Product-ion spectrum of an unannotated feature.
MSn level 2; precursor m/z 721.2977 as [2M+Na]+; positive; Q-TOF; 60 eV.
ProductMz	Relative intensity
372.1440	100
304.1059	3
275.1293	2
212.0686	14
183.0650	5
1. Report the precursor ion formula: C38H38N10NaO4+
2. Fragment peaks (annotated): 372.1440 C19H19N5NaO2+, 304.1059 C16H15N3NaO2+, 212.0686 C11H11NNaO2+
3. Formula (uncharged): C19H19N5O2
4. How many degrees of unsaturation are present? 13
5. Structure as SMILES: c1cnn(-c2ncccc2NC(=O)CNC(=O)c2cc(C)cc(C)c2)c1
